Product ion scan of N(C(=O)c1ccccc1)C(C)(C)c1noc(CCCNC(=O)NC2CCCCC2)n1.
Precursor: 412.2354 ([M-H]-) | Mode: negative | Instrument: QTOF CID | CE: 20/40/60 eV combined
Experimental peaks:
peak_list = [(126.0676,100,"C5H8N3O-"),(135.0570,3,"C7H7N2O-"),(184.0884,3,"C11H10N3-"),(202.0990,4,"C11H12N3O-"),(251.1514,56,"C12H19N4O2-"),(269.1415,2,"C15H17N4O-"),(287.1520,18,"C15H19N4O2-"),(412.2354,20,"C22H30N5O3-")]
CCS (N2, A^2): 212.4
